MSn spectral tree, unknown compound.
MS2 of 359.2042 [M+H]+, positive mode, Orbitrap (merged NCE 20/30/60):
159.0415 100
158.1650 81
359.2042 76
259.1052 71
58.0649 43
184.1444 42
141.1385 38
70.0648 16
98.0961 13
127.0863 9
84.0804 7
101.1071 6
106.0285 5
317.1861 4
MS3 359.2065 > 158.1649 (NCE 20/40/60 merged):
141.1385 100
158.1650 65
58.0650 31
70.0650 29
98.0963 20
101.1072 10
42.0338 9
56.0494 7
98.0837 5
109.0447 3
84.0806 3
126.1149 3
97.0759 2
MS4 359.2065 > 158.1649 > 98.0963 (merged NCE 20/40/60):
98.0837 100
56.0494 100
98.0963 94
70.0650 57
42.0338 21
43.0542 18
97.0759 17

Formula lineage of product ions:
C17H26F3N4O+ -(C9H6F3NO)-> C8H20N3+ -(C2H8N2)-> C6H12N+
Q: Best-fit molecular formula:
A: C17H25F3N4O
Q: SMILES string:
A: CC(CN1CCN(C)CC1)NC(=O)NCc1cccc(C(F)(F)F)c1
Q: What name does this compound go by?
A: 3-[1-(4-methylpiperazin-1-yl)propan-2-yl]-1-{[3-(trifluoromethyl)phenyl]methyl}urea
